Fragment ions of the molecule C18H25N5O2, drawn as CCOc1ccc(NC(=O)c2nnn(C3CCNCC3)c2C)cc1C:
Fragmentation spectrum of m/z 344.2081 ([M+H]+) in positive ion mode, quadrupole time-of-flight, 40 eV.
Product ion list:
72.0808 (31, C4H10N+), 82.0651 (54, C5H8N+), 84.0809 (100, C5H10N+), 108.0808 (23, C7H10N+), 162.0918 (42, C10H12NO+), 164.0709 (41, C9H10NO2+), 192.1026 (43), 218.1068 (26)
